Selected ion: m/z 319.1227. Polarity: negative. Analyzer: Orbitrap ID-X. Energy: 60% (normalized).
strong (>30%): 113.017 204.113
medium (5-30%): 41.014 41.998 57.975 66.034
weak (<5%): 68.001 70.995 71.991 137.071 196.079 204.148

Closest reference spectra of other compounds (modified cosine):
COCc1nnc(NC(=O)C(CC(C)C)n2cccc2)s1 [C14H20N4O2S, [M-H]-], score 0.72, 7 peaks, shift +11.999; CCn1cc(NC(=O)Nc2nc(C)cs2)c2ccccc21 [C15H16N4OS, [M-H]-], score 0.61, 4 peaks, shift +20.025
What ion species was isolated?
[M-H]-
Possible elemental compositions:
C10H21ClN8S (+0.4 ppm), C13H22FN2O4P (-0.5 ppm), C15H20N4O2S (-2.3 ppm), C7H19ClF2N8O2 (+3.8 ppm), C10H23F2N2O5P (-4.0 ppm); 24 CHNOPSFCl formulas within 5 ppm
Molecular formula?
C15H20N4O2S
Assigned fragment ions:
113.017 C4H5N2S-; 66.034 C4H4N-; 41.998 CNO-
Structure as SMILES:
CC(C)CC(C(=O)Nc1nc(CC(N)=O)cs1)n1cccc1
